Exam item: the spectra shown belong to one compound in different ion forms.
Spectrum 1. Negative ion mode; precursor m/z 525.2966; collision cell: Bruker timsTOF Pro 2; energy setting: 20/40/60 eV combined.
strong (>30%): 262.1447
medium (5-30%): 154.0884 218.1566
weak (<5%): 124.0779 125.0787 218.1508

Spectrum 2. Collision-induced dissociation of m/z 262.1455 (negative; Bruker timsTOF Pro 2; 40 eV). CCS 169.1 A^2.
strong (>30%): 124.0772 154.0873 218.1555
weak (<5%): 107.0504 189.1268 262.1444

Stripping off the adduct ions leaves 263.1519 from 525.2966 as [2M-H]-; 263.1528 from 262.1455 as [M-H]-.
1. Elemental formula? C15H21NO3
2. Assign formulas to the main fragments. from the [2M-H]- precursor, 262.1447 C15H20NO3-; 218.1566 C14H20NO-; 154.0884 C8H12NO2-
3. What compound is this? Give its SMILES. O=C(C1CC2CC2C1)N1CC2CCCC2(C(=O)O)C1
